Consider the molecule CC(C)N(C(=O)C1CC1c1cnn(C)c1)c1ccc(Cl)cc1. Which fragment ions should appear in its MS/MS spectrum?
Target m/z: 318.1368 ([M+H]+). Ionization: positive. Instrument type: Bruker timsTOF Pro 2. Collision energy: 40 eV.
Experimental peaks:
strong (>30%): 149.072 121.077 94.066
medium (5-30%): 194.038 166.043 131.072 130.066 126.012
Collision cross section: 182.4
